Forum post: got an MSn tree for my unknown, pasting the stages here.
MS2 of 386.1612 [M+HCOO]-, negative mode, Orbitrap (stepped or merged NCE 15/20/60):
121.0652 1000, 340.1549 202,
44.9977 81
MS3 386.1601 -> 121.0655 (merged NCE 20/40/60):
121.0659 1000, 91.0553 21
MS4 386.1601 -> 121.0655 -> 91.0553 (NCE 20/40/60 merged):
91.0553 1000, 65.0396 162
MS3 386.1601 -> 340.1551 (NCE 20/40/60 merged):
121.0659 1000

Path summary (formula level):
C21H24NO6- -(C13H15NO5)-> C8H9O- -(CH2O)-> C7H7-
C21H24NO6- -(CH2O2)-> C20H22NO4-
Formula: C20H23NO4
Smiles: COC(=O)c1cccc(NC(=O)CCCOc2ccc(C)cc2C)c1
